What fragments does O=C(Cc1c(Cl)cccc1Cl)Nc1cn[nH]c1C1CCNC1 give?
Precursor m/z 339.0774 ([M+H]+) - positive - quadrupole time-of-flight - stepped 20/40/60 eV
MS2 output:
          MZ    rel. int.
-------------------------
      97.076            2
     107.061            2
     119.061            2
     123.000            3
     124.087           13
     136.087            4
     153.114            9
     158.977           63
     161.083            2
     310.052           12
     321.067            6
     339.078          100
